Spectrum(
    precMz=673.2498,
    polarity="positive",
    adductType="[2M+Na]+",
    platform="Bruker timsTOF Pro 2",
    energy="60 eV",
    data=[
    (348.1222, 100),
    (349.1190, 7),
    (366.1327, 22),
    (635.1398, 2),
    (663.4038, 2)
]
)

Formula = C19H19NO4
